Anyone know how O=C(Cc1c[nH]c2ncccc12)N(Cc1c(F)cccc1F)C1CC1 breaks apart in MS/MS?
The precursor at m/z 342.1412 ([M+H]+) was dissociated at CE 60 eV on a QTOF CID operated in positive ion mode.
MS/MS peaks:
+++ (>30%): 131.0610 | ++ (5-30%): 104.0501	127.0362 [C7H5F2+]	159.0566 [C9H7N2O+]
Ion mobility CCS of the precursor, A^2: 181.6
